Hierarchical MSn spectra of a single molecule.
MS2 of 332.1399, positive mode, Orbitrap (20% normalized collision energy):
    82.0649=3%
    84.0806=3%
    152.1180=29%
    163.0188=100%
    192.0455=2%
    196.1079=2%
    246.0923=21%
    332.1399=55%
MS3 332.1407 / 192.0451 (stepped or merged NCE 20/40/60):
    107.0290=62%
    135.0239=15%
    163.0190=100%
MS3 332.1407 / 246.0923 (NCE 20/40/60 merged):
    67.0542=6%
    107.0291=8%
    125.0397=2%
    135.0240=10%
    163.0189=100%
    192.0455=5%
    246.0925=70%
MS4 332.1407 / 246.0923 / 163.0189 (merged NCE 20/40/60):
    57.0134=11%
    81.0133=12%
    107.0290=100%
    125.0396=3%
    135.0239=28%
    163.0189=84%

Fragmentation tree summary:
C17H19FN3O3+, minus C7H12N2O gives C10H7FNO2+
C17H19FN3O3+, minus C3H6N2O gives C14H13FNO2+, minus C5H9N gives C9H4FO2+
Precursor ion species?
[M+H]+
Neutral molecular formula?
C17H18FN3O3
Resolved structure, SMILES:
O=C(c1cc(F)cc2ccoc12)N1CCC(N2CCNC2=O)CC1
